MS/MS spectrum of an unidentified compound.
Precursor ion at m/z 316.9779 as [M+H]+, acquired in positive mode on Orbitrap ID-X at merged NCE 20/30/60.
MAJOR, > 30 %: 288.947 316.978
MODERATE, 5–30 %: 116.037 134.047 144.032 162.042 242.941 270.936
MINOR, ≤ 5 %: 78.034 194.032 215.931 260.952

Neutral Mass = 315.9709
Formula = C10H9IN2O2
Groups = ester, pyridine, imidazole
Smiles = CCOC(=O)c1cn2cc(I)ccc2n1
